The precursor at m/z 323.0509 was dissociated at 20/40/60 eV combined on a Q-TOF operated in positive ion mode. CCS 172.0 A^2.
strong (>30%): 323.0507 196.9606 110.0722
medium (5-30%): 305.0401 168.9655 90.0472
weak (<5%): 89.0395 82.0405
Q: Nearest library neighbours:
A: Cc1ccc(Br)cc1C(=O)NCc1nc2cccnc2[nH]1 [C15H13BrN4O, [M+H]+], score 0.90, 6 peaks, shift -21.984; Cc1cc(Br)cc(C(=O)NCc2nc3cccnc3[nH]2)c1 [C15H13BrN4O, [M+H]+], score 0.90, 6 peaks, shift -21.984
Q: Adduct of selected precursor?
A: [M+H]+
Q: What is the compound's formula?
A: C13H15BrN4O
Q: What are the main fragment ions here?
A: 305.0401 C13H14BrN4+; 196.9606 C8H6BrO+; 168.9655 C7H6Br+; 110.0722 C5H8N3+; 90.0472 C7H6+; 89.0395 C7H5+
Q: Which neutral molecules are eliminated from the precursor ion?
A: H2O (water) to 305.0401
Q: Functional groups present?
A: amide, benzene ring, aryl bromide
Q: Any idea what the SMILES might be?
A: Cc1cc(Br)cc(C(=O)NCCc2nncn2C)c1
